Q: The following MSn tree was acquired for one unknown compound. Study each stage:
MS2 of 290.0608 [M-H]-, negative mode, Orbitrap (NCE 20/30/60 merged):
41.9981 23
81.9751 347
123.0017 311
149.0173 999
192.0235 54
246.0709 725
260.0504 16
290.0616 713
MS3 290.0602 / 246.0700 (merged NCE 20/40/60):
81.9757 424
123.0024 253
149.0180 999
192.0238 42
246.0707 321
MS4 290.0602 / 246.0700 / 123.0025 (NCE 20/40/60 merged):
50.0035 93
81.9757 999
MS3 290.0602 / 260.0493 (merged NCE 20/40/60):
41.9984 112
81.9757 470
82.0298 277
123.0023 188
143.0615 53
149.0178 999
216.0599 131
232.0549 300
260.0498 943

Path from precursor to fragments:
C13H12N3O3S-, minus CO2 gives C12H12N3OS-
C13H12N3O3S-, minus CH2O gives C12H10N3O2S-
Which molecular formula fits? C13H13N3O3S. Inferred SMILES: Cc1nsc2ncc(C(=O)N3CCC(C(=O)O)C3)cc12.
